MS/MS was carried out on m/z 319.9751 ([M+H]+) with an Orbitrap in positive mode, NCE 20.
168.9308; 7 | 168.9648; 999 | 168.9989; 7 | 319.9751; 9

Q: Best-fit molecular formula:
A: C14H10BrNOS
Q: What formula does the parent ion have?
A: C14H11BrNOS+
Q: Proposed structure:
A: Brc1ccc(CSc2nc3ccccc3o2)cc1
